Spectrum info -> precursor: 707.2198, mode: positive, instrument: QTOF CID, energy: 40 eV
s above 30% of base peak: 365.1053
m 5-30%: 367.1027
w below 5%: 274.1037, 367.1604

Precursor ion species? [2M+Na]+. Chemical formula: C17H18N4O2S.
